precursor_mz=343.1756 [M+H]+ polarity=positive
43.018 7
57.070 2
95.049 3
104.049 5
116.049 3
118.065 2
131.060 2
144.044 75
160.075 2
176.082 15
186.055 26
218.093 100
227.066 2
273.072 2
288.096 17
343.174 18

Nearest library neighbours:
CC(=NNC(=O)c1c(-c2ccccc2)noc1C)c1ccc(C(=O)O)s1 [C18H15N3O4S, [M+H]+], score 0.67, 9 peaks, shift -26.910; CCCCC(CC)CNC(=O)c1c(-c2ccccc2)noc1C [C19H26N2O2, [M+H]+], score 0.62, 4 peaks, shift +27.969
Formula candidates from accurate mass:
C13H23ClN8O (0.0 ppm), C16H24F2N4S (-1.9 ppm), C18H22N4O3 (-2.5 ppm), C10H24ClFN8O2 (-3.4 ppm), C15H31FO3S2 (-4.5 ppm); 25 CHNOPSFCl formulas within 5 ppm
Predicted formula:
C18H22N4O3
Peak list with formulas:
218.093 C11H12N3O2+; 186.055 C11H8NO2+; 144.044 C9H6NO+
Write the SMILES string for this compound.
Cc1onc(-c2ccccc2)c1C(=O)NNC(=O)NC1CCCCC1
Putative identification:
N-cyclohexyl-2-[(5-methyl-3-phenylisoxazol-4-yl)carbonyl]hydrazinecarboxamide
Which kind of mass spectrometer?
Orbitrap ID-X
Collision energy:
stepped or merged NCE 20/30/45/60
